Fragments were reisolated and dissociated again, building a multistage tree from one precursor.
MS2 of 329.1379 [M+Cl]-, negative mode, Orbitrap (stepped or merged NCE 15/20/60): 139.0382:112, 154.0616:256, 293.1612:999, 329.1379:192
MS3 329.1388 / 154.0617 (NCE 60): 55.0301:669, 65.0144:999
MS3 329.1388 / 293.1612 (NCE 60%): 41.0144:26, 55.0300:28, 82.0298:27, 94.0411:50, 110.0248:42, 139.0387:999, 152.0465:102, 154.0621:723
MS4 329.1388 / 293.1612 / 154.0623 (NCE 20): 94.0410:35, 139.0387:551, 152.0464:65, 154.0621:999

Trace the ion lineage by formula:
C14H22ClN4O3-, minus C8H14ClNO gives C6H8N3O2-
C14H22ClN4O3-, minus ClH gives C14H21N4O3-, minus C8H13NO gives C6H8N3O2-
{"formula": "C14H22N4O3", "smiles": "c1c(C(=O)OC)nn(C)c1NC(=O)NCC1(C(C)C)CC1"}
